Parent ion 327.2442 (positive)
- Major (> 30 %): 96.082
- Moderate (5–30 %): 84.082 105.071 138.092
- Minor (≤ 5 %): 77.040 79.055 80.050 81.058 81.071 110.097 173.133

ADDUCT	[M+H]+
NEUTRAL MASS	326.2358
CANDIDATE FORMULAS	C20H35ClO (-2.2 ppm), C13H32ClFN6 (+2.5 ppm), C21H30N2O (+3.4 ppm), C11H28F2N8O (+4.6 ppm); 12 CHNOPSFCl formulas within 10 ppm
FORMULA	C21H30N2O
SMILES	Cc1cccc(C2(CNC(=O)C3CC34CCCNC4)CCCC2)c1
NAME	N-{[1-(3-methylphenyl)cyclopentyl]methyl}-5-azaspiro[2.5]octane-1-carboxamide
INSTRUMENT	Bruker timsTOF Pro 2
COLLISION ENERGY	40 eV
CCS	183.6
